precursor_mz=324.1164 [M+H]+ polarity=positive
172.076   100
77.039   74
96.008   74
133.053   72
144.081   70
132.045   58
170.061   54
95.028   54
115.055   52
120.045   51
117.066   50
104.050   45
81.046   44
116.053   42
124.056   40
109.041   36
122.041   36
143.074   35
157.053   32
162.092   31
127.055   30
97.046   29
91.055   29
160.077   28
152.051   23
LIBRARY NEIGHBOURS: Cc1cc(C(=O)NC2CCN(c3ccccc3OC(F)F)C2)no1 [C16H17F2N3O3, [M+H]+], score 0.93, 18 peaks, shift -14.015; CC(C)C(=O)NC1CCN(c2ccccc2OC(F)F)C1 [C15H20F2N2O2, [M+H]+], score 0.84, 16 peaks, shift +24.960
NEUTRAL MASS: 323.1081
FORMULA: C15H15F2N3O3
SMILES: O=C(NC1CCN(c2ccccc2OC(F)F)C1)c1ccon1
INSTRUMENT: Bruker timsTOF Pro 2
COLLISION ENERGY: 60 eV
CCS: 166.1
